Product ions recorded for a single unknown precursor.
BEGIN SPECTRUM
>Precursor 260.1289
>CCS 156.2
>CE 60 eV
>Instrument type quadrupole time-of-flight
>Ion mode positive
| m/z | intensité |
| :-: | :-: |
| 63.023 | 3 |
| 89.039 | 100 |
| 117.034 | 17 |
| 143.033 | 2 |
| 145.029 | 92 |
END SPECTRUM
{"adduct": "[M+H-H2O]+", "neutral_mass": "277.1314", "precursor_ion": "C15H18NO3+", "fragments": "145.029 C9H5O2+, 117.034 C8H5O+, 89.039 C7H5+", "formula": "C15H19NO4", "groups": "amide, alcohol, benzene ring, furan", "smiles": "CN(CC(C)(CO)CO)C(=O)c1coc2ccccc12", "name": "N-[3-hydroxy-2-(hydroxymethyl)-2-methylpropyl]-N-methyl-1-benzofuran-3-carboxamide"}
